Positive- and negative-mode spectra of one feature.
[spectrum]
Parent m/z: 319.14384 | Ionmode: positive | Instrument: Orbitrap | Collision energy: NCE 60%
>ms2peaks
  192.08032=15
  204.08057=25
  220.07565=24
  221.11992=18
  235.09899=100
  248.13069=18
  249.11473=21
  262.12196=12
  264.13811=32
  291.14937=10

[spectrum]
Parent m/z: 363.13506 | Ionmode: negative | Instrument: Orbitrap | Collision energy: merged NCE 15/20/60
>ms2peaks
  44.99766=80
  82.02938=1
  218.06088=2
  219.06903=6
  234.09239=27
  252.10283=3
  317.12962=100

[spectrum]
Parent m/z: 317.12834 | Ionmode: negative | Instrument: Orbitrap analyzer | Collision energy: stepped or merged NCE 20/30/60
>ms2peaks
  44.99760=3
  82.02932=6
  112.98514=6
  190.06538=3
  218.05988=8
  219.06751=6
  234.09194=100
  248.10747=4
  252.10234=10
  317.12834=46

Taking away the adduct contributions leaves 318.1366 from 319.14384 as [M+H]+, 318.1369 from 363.13506 as [M+HCOO]-, 318.1356 from 317.12834 as [M-H]-.
Q: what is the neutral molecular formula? C20H18N2O2
Which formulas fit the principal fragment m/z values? from the [M+H]+ precursor, 248.13069 C17H16N2+, 235.09899 C16H13NO+, 220.07565 C15H10NO+, 204.08057 C15H10N+, 192.08032 C14H10N+
Identify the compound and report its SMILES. COc1cccc(-c2cc(C(=O)NC3CC3)c3ccccc3n2)c1
What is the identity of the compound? N-cyclopropyl-2-(3-methoxyphenyl)quinoline-4-carboxamide
